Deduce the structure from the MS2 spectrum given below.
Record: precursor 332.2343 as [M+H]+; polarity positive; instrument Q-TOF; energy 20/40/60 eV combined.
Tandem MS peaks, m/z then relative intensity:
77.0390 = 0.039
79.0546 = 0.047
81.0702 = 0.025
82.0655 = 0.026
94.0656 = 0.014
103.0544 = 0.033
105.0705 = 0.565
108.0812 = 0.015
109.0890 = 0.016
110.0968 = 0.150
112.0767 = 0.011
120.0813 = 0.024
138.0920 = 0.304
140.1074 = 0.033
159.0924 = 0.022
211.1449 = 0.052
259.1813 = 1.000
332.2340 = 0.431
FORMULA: C19H29N3O2
SMILES: Cc1ccc(CNC(=O)C2CCN(C(C)C(=O)N(C)C)CC2)cc1
NAME: 1-[1-(dimethylcarbamoyl)ethyl]-N-[(4-methylphenyl)methyl]piperidine-4-carboxamide
